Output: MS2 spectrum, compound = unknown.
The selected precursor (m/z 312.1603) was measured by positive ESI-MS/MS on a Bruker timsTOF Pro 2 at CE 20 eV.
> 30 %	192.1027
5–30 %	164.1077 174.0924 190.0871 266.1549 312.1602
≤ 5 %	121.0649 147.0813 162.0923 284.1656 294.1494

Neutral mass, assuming [M+H]+: 312.1603 - 1.0073 = 311.1530 Da.
My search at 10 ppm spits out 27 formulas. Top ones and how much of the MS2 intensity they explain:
C19H21NO3 +2.8 ppm, 100%
C9H19F2N7O3 +4.1 ppm, 99%
C13H22N5O2P +6.1 ppm, 100%
C12H18FN7O2 +7.8 ppm, 100%
Coverage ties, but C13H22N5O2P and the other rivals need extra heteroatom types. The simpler C19H21NO3 is right (+2.8 ppm; RDBE 10).
Interpretation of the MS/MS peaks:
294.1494 C19H20NO2+, loss of water (H2O)
266.1549 C18H20NO+, loss of CH2O2
192.1027 C11H14NO2+, loss of C8H8O
190.0871 C11H12NO2+, loss of C8H10O
174.0924 C11H12NO+, loss of C8H10O2
164.1077 C10H14NO+, loss of C9H8O2
147.0813 C10H11O+, loss of C9H11NO2
Everything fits Cc1ccc2c(c1)CN(C(=O)C(O)Cc1ccccc1)CCO2, a C19H21NO3 molecule.
